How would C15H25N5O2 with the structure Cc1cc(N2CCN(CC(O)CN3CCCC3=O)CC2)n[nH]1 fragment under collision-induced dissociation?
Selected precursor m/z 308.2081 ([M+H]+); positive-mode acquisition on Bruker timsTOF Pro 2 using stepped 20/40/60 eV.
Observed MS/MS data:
308.209  999 (C15H26N5O2+)
142.087  528 (C7H12NO2+)
98.060  415 (C5H8NO+)
205.145  166 (C11H17N4+)
70.065  101 (C4H8N+)
164.106  78 (C10H14NO+)
290.198  72 (C15H24N5O+)
124.087  48 (C6H10N3+)
124.076  47 (C7H10NO+)
136.088  41 (C7H10N3+)
149.083  40 (C7H9N4+)
86.060  35 (C4H8NO+)
CCS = 174.1
